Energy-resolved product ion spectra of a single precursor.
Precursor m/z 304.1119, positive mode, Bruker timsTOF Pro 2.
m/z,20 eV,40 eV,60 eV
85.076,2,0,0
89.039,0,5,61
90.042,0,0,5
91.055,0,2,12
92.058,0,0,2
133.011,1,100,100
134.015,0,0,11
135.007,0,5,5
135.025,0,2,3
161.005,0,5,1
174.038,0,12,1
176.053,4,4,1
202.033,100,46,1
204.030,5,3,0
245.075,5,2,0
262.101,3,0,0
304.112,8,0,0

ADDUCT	[M+H]+
FORMULA	C15H17N3O2S
SMILES	CC(=O)NCCNC(=O)c1sc(C)nc1-c1ccccc1
NAME	N-{2-[(2-methyl-4-phenyl-1,3-thiazol-5-yl)formamido]ethyl}acetamide
